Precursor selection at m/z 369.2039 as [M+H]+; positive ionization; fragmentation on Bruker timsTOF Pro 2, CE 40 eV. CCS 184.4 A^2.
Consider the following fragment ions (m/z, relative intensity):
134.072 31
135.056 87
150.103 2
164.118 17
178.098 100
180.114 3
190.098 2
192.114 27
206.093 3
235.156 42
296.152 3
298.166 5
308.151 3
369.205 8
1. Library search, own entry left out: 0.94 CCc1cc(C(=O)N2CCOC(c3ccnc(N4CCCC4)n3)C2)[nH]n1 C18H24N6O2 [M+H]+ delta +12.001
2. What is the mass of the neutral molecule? 368.1961
3. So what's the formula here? C19H24N6O2
4. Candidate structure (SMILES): C1CCc2c(C(=O)N3CCOC(c4ccnc(N5CCCC5)n4)C3)n[nH]c21
